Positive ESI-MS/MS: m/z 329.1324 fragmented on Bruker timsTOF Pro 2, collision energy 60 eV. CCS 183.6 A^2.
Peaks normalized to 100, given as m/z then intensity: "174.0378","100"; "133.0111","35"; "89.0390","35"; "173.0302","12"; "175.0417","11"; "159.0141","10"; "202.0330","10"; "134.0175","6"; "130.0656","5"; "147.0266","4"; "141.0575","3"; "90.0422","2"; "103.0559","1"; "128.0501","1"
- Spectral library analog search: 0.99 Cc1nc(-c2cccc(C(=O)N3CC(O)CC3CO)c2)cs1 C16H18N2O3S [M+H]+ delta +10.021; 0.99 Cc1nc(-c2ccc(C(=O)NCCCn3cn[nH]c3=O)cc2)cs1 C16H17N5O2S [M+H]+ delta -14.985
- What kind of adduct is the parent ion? [M+H]+
- Mass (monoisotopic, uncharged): 328.1245
- What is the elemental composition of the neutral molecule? C18H20N2O2S
- Proposed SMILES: c1cc(C(=O)NC2CC2C2CCCO2)ccc1-c1csc(C)n1
